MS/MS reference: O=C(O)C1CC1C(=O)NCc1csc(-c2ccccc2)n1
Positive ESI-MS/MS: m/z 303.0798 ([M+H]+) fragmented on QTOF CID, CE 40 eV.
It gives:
strong (>30%): 174.038 [C10H8NS+]
medium (5-30%): 113.024 [C5H5O3+] 104.050 70.996
weak (<5%): 147.027
